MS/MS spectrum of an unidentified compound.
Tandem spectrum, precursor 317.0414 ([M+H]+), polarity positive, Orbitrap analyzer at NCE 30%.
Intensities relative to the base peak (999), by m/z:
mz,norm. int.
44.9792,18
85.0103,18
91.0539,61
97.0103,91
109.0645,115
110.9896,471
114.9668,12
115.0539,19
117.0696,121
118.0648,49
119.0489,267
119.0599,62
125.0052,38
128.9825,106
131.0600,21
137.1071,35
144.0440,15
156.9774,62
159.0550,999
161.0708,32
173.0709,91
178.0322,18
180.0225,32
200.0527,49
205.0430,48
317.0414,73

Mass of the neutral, [M+H]+ basis: 317.0414 - 1.0073 = 316.0341 Da
How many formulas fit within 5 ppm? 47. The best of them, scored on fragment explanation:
C15H12N2O2S2 +0.3 ppm, 99%
C7H14ClFN6OS2 -0.6 ppm, 97%
C12H13FN2O3S2 -3.3 ppm, 99%
C12H10F2N2O4S +3.8 ppm, 92%
C10H7F3N6OS -4.1 ppm, 91%
Equal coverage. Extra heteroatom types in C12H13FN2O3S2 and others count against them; C15H12N2O2S2 stands (+0.3 ppm, RDBE 11).
Working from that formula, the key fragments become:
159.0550 C9H7N2O+, loss of C6H6OS2
156.9774 C6H5OS2+, loss of C9H8N2O
128.9825 C5H5S2+, loss of C10H8N2O2
119.0599 C7H7N2+, loss of C8H6O2S2
110.9896 C5H3OS+, loss of C10H10N2OS
97.0103 C5H5S+, loss of C10H8N2O2S
91.0539 C7H7+, loss of C8H6N2O2S2
Answer: 2-{[5-(3-methylphenyl)-1,3,4-oxadiazol-2-yl]sulfanyl}-1-(2-thienyl)ethanone; C15H12N2O2S2; Cc1cccc(-c2nnc(SCC(=O)c3cccs3)o2)c1
